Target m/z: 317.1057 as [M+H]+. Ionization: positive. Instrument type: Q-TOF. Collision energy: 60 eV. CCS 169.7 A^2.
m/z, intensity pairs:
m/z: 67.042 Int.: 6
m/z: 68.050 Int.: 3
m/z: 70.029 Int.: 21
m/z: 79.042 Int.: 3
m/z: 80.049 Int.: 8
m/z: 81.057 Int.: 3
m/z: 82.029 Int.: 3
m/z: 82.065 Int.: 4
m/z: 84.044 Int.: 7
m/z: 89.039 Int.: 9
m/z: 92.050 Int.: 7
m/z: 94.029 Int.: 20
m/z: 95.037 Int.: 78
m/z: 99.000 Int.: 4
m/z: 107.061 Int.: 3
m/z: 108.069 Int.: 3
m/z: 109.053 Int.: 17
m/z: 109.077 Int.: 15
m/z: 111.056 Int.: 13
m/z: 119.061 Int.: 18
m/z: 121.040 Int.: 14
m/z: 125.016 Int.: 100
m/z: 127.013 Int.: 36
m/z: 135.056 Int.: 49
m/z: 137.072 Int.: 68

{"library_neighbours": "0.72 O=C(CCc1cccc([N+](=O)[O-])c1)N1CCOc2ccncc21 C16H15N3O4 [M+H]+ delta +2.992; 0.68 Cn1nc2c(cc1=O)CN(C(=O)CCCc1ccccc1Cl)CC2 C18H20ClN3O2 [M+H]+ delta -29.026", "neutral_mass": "316.0979", "formula": "C17H17ClN2O2", "smiles": "CC(Cc1ccc(Cl)cc1)C(=O)N1CCOc2ccncc21"}
